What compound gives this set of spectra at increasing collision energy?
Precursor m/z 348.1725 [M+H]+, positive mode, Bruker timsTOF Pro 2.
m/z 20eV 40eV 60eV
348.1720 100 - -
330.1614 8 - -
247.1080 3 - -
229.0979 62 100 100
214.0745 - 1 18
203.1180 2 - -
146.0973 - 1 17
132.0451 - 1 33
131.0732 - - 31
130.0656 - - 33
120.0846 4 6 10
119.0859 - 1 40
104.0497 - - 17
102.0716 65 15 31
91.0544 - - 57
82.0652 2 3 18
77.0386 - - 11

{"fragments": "132.0451 C5H7FNO2+; 119.0859 C9H11+; 102.0716 C5H9FN+; 91.0544 C7H7+; 82.0652 C5H8N+; 77.0386 C6H5+", "formula": "C18H22FN3O3", "smiles": "CC(C)c1cccc(-n2cc(O)c(C(=O)N3CC(F)CC3CO)n2)c1"}
